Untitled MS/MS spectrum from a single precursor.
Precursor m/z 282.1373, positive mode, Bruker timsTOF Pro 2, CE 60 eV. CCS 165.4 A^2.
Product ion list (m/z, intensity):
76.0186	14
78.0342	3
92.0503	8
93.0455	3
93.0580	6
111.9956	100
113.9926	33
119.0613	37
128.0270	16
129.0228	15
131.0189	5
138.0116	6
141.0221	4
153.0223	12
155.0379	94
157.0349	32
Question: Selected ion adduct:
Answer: [M+H]+
Question: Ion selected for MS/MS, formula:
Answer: C14H21ClN3O+
Question: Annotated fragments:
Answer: 155.0379 C7H8ClN2+, 153.0223 C7H6ClN2+, 129.0228 C5H6ClN2+, 111.9956 C5H3ClN+, 76.0186 C5H2N+
Question: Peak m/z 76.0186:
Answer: C5H2N+
Question: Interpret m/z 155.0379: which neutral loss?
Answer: C7H13NO
Question: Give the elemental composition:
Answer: C14H20ClN3O
Question: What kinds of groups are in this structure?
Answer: amide; aniline nitrogen; pyridine; piperazine; aryl chloride
Question: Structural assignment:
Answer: C1CN(c2ccc(Cl)cn2)CCN1C(=O)CCCC
